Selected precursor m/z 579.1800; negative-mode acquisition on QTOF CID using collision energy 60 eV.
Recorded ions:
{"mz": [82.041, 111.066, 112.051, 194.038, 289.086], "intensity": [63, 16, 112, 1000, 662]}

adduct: [2M-H]-
formula: C14H15ClN4O
smiles: Cc1nc(CNC(=O)C2CC2c2ccc(Cl)cc2)n[nH]1
name: 2-(4-chlorophenyl)-N-[(5-methyl-1H-1,2,4-triazol-3-yl)methyl]cyclopropane-1-carboxamide
